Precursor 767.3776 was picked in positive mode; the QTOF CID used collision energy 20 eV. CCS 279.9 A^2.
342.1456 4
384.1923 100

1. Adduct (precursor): [2M+H]+
2. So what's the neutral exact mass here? 383.1845
3. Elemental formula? C21H25N3O4
4. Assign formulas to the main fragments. 384.1923 C21H26N3O4+; 342.1456 C18H20N3O4+
5. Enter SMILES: Cc1ccc(NC(=O)c2ccc(OC(C)C)nc2)cc1C(=O)N1CCOCC1
